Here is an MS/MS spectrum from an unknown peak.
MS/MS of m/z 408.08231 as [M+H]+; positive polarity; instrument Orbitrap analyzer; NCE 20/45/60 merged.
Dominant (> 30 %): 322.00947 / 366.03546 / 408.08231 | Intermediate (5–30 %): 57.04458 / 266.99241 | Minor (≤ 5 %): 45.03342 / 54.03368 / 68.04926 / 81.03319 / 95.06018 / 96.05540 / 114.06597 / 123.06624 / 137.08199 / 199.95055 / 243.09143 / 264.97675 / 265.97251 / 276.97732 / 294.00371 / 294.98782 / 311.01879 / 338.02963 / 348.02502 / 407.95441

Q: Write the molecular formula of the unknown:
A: C17H19BrFN5O
Q: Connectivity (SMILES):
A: c1cc(-c2nc(-c3nc(C)nn3C(C)C)cn2CCO)c(F)cc1Br
